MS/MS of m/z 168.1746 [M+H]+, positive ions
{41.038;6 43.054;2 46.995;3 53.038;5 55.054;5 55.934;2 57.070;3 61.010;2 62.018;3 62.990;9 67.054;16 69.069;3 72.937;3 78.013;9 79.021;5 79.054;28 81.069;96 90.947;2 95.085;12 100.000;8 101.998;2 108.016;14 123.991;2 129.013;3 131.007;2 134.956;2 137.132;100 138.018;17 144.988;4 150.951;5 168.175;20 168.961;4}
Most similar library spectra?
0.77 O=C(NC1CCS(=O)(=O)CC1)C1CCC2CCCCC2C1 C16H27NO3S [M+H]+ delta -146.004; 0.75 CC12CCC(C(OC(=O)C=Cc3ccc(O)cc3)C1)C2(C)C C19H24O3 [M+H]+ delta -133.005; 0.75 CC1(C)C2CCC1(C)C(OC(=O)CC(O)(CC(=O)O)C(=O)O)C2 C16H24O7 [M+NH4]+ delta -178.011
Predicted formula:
C11H21N
Informative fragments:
57.070 = butyl cation
Which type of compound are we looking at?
Monoterpenoids
Which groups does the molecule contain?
secondary amine
Candidate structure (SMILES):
CC1(C)C2CCC(C2)C1(C)NC
Compound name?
N,2,3,3-tetramethylbicyclo[2.2.1]heptan-2-amine
Reported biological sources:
Wettsteinia inversa
Instrument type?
Orbitrap ID-X
CE:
merged NCE 15/20/60
